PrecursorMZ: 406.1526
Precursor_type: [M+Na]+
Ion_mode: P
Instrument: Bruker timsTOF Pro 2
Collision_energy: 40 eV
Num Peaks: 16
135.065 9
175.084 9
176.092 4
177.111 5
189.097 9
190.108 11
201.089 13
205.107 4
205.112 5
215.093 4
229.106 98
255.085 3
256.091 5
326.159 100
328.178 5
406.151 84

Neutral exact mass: 383.1627
What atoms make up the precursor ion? C16H25N5NaO4S+
Give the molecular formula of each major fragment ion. 326.159 C15H21N5NaO2+; 229.106 C10H14N4NaO+; 175.084 C8H12N2NaO+
How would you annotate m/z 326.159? C15H21N5NaO2+
What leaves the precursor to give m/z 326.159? CH4O2S
Molecular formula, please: C16H25N5O4S
What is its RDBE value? 7
Functional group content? amide; lactam; sulfonamide; pyrrolidine; pyrazole
Which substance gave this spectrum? N-[1-(1-methyl-1H-pyrazol-5-yl)-2-oxopiperidin-3-yl]-N-[2-oxo-2-(pyrrolidin-1-yl)ethyl]methanesulfonamide
Proposed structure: Cn1nccc1N1CCCC(N(CC(=O)N2CCCC2)S(C)(=O)=O)C1=O
